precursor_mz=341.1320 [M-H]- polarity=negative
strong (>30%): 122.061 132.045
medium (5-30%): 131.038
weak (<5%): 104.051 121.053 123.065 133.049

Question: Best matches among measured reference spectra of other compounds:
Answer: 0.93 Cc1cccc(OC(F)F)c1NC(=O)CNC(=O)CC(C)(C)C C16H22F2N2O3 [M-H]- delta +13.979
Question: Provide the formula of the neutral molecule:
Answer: C16H20F2N2O4
Question: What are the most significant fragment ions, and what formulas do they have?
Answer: 132.045 C8H6NO-, 131.038 C8H5NO-, 122.061 C7H8NO-, 121.053 C7H7NO-
Question: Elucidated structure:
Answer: Cc1ccc(OC(F)F)c(NC(=O)CN2CCCC(C(=O)O)C2)c1
Question: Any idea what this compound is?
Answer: 1-({[2-(difluoromethoxy)-5-methylphenyl]carbamoyl}methyl)piperidine-3-carboxylic acid
Question: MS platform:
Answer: Bruker timsTOF Pro 2
Question: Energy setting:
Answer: 60 eV
Question: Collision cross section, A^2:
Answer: 177.2
